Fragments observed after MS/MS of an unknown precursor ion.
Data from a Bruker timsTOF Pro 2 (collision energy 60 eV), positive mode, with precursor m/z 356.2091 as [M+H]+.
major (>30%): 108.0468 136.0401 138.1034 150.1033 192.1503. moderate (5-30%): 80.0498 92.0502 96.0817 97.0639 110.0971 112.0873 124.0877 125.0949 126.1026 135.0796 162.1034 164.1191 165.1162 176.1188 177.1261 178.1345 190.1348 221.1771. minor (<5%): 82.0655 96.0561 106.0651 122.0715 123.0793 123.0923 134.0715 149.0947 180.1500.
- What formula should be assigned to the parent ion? C19H26N5O2+
- For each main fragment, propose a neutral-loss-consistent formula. 192.1503 C11H18N3+; 150.1033 C8H12N3+; 136.0401 C7H6NO2+
- Fragment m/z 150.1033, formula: C8H12N3+
- Which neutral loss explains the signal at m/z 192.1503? C8H8N2O2
- Elemental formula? C19H25N5O2
- How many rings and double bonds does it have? 10
- Which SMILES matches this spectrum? c1ncc(C)c(O)c1C(=O)N1CC(c2nc(C(C)C)n[nH]2)C(C2CC2)C1
- Which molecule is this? 3-[(3R,4R)-3-cyclopropyl-4-[3-(propan-2-yl)-1H-1,2,4-triazol-5-yl]pyrrolidine-1-carbonyl]-5-methylpyridin-4-ol
